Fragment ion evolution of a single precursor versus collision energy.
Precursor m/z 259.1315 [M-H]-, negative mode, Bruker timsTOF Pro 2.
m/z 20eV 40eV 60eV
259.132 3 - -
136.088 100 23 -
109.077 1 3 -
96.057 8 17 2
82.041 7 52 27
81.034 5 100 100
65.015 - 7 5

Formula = C12H16N6O
Smiles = c1(NC(=O)Nc2ccnn2CC2CC2)ccn(C)n1
